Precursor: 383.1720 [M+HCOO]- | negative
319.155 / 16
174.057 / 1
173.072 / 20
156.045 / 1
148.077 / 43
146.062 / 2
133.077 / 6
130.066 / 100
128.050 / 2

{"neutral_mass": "338.1743", "candidate_formulas": "C19H22N4O2 (-1.4 ppm), C14H25F3N4S (-4.2 ppm), C12H27N4O5P (+5.6 ppm), C16H25F3O4 (+9.8 ppm); 37 CHNOPSFCl formulas within 10 ppm", "formula": "C19H22N4O2", "fragments": "173.072 C10H9N2O-; 148.077 C9H10NO-; 130.066 C9H8N-", "rdbe": "11", "groups": "alcohol; urea; benzene ring; pyrimidine", "smiles": "O=C(NCCc1cnc(C2CC2)nc1)NC1c2ccccc2CC1O", "instrument": "Bruker timsTOF Pro 2", "collision_energy": "40 eV", "ccs": "210.5"}
